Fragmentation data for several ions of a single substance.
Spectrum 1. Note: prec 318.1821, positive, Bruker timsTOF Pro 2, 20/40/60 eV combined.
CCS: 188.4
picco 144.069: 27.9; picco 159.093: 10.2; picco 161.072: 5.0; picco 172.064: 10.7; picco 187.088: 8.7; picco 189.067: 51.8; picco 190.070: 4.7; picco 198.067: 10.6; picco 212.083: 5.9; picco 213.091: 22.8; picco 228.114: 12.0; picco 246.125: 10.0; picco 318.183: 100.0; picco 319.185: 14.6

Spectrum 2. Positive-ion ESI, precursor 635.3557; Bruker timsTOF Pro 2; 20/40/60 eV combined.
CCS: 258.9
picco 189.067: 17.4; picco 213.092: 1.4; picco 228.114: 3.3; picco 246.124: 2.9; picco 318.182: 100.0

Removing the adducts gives 317.1748 from 318.1821 as [M+H]+; 317.1742 from 635.3557 as [2M+H]+.
FORMULA: C17H23N3O3
FRAGMENTS: from the [2M+H]+ precursor, 318.182 C17H24N3O3+; 228.114 C13H14N3O+; 189.067 C10H9N2O2+
SMILES: CCOC1CC(N(C)C(=O)c2ccc3c(c2)nc(CO)n3C)C1
